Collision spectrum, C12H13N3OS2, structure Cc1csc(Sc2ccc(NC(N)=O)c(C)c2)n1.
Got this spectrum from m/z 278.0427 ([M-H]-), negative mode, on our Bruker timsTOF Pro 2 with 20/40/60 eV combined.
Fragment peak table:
strong [30-100%]: m/z 98.008 [C4H4NS-]; 235.037 [C11H11N2S2-]
medium [5-30%]: m/z 137.031 [C7H7NS-]; 278.042 [C12H12N3OS2-]
weak [0-5%]: m/z 163.032 [C8H7N2S-]; 220.013 [C10H8N2S2-]
